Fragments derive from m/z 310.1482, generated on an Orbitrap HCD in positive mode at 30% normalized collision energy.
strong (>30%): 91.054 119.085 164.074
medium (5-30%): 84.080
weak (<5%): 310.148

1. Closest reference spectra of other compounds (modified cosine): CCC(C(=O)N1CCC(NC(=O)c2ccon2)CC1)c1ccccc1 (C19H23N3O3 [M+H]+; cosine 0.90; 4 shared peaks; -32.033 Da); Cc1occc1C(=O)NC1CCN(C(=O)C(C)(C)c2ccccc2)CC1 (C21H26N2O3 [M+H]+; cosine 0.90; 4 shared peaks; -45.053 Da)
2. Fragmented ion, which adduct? [M+H]+
3. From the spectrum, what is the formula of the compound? C16H23NO3S
4. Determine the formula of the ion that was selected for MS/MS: C16H24NO3S+
5. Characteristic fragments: 91.054 = benzyl/tropylium, 84.080 = tetrahydropyridinium (piperidine type)
6. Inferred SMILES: CCC(C(=O)N1CCC(S(C)(=O)=O)CC1)c1ccccc1
